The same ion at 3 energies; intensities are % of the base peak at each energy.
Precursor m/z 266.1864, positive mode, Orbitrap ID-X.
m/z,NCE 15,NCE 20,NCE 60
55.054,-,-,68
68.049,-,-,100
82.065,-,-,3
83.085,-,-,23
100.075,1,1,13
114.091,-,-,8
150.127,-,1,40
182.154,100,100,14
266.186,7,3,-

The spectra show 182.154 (C11H20NO+) as the strongest signal at low energy, with 68.049 (C4H6N+) taking its place at high energy.
Question: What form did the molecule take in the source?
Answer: [M+H]+
Question: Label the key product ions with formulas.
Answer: 182.154 C11H20NO+, 150.127 C10H16N+, 100.075 C5H10NO+, 83.085 C6H11+, 68.049 C4H6N+, 55.054 C4H7+
Question: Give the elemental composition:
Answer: C14H23N3O2
Question: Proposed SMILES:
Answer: COC1CC(c2nnc(C)o2)N(CC2CCCC2)C1
